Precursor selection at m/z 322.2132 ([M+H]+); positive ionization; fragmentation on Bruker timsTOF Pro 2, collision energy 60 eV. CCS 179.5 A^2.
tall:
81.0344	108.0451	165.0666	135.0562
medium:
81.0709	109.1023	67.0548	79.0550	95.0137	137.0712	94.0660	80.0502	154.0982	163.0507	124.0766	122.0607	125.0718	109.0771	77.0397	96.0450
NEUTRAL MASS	321.2052
PRECURSOR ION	C17H28N3O3+
FRAGMENTS	165.0666 C8H9N2O2+, 108.0451 C6H6NO+, 81.0344 C5H5O+
FORMULA	C17H27N3O3
RDBE	6
GROUPS	alcohol, tertiary amine, pyrrolidine
SMILES	Cc1nnc(C23COCC2CN(CC2(O)CCC(C)CC2)C3)o1
